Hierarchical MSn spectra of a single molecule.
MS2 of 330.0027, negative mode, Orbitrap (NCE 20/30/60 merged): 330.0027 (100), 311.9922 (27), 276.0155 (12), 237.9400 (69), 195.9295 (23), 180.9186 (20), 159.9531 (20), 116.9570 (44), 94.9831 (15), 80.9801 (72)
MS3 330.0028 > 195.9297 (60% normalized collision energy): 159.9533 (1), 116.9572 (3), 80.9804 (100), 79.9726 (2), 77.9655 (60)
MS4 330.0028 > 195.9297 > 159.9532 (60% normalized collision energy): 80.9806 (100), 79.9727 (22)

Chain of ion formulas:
C13H13ClNO3S2- -(C9H10O)-> C4H3ClNO2S2- -(ClH)-> C4H2NO2S2-
Question: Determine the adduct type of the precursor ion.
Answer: [M-H]-
Question: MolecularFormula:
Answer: C13H14ClNO3S2
Question: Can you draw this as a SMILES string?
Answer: O=S(=O)(NCC(O)Cc1ccccc1)c1ccc(Cl)s1
